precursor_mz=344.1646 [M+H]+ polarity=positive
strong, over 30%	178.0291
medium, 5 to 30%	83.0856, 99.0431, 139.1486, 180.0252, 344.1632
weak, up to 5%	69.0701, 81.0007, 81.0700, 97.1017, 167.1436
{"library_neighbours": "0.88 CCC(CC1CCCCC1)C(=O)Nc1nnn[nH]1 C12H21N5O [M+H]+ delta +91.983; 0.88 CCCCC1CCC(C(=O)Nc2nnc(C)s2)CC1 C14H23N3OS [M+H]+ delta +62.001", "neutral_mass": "343.1566", "candidate_formulas": "C15H25N3O4S (+2.2 ppm), C13H22FN7OS (-5.1 ppm), C19H17N7 (+8.1 ppm); 51 CHNOPSFCl formulas within 10 ppm", "formula": "C15H25N3O4S", "fragments": "139.1486 C10H19+; 83.0856 C6H11+; 81.0700 C6H9+", "smiles": "c1(CS(C)(=O)=O)noc(NC(=O)C2CCC(C(C)(C)C)CC2)n1", "name": "4-tert-butyl-N-[3-(methanesulfonylmethyl)-1,2,4-oxadiazol-5-yl]cyclohexane-1-carboxamide", "instrument": "Bruker timsTOF Pro 2", "collision_energy": "20/40/60 eV combined", "ccs": "189.8"}
